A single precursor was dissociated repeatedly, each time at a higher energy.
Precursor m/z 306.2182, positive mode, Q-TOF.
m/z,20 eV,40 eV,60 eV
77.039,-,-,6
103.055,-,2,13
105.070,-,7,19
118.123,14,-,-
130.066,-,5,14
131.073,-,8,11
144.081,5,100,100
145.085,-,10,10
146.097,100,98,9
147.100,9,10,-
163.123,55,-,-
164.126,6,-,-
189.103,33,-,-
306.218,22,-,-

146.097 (C10H12N+) rules the low-energy spectrum, and 144.081 (C10H10N+) rules the high-energy one.
The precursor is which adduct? [M+H]+. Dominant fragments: 189.103 C11H13N2O+; 163.123 C10H15N2+; 146.097 C10H12N+; 144.081 C10H10N+; 131.073 C9H9N+; 130.066 C9H8N+; 118.123 C6H16NO+; 105.070 C8H9+. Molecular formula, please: C17H27N3O2. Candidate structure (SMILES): C(CCC)(CCO)NC(=O)NC1CN(C)Cc2ccccc21.
